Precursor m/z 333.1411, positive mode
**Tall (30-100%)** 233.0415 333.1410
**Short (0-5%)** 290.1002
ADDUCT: [M+H]+
FORMULA: C18H18F2N2O2
FRAGMENTS: 290.1002 C16H14F2NO2+, 233.0415 C13H7F2O2+
SMILES: O=C(c1ccc(Oc2ccc(F)cc2F)cc1)N1CCCNCC1
INSTRUMENT: Bruker timsTOF Pro 2
COLLISION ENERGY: 20 eV
CCS: 184.7
